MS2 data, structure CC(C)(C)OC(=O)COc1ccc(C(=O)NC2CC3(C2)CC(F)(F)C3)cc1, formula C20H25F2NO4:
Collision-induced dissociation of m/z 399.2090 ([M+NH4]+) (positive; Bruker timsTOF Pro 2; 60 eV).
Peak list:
77.0389:38[C6H5+] 105.0339:100[C7H5O+] 141.0699:2 151.0548:3 152.0626:40 165.0704:37 166.0769:20 167.0862:84
